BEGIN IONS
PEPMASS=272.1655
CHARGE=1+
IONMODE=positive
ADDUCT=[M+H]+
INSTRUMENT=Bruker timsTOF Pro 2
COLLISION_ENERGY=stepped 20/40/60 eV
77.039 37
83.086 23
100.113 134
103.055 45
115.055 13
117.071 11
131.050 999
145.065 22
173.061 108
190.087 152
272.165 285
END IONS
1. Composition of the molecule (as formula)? C17H21NO2
2. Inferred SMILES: O=C(CCc1cc2ccccc2o1)NC1CCCCC1
